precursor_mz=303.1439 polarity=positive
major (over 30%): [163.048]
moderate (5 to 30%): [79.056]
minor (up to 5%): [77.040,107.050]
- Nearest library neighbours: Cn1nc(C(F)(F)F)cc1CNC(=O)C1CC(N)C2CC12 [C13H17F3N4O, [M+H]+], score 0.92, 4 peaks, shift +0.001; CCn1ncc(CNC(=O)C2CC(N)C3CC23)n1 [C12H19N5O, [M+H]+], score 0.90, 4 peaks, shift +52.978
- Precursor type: [M+H]+
- Formulas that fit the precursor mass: C14H22O7 (+0.2 ppm), C15H26O2S2 (-2.6 ppm), C8H23N4O6P (+3.6 ppm), C13H17F3N4O (+3.9 ppm); 35 CHNOPSFCl formulas within 10 ppm
- Which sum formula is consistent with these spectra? C13H17F3N4O
- What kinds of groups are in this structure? amide, primary amine, pyrazole, trifluoromethyl
- Annotation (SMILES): Cn1nc(CNC(=O)C2CC(N)C3CC23)cc1C(F)(F)F
- Instrument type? Bruker timsTOF Pro 2
- Which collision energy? 40 eV
- CCS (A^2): 173.9
